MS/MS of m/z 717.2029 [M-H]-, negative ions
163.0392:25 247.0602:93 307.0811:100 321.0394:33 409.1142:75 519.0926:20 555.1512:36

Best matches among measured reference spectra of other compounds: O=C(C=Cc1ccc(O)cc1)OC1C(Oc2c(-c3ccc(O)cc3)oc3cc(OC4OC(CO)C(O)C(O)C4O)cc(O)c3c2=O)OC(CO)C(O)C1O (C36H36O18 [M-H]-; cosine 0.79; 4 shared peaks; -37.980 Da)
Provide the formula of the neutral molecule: C34H38O17
The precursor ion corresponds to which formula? C34H37O17-
Formula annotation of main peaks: 555.1512 C28H27O12-; 519.0926 C27H19O11-; 409.1142 C19H21O10-; 307.0811 C15H15O7-; 247.0602 C13H11O5-; 163.0392 C9H7O3-
So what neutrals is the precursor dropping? C6H10O5 (an anhydrohexose) to 555.1512
Structural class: Organooxygen compounds
2D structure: COc1cc(-c2c(C)cc(OC3OC(CO)C(O)C(O)C3O)cc2OC2OC(CO)C(O)C(O)C2OC(=O)C=Cc2ccc(O)cc2)oc(=O)c1
Chemical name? Aloenin B
Family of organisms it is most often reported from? Asphodelaceae
Instrument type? Orbitrap ID-X
Collision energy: 20% (normalized)
